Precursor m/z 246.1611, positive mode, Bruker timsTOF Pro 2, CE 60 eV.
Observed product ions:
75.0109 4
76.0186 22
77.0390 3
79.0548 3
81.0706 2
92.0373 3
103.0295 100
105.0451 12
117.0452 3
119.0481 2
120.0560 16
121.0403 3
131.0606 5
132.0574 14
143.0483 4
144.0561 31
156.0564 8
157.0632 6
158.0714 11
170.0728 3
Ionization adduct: [M+H]+. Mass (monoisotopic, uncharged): 245.1528. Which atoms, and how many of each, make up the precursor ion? C14H20N3O+. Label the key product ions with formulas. 144.0561 C8H6N3+; 103.0295 C6H3N2+; 76.0186 C5H2N+. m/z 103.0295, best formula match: C6H3N2+. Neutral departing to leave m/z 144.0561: C6H14O. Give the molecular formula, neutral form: C14H19N3O. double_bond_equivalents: 7. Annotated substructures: alcohol; aniline nitrogen; nitrile; pyridine; piperidine. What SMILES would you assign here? CC1(C)CCC(CO)N(c2ccc(C#N)cn2)C1. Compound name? 6-[2-(hydroxymethyl)-5,5-dimethylpiperidin-1-yl]pyridine-3-carbonitrile.
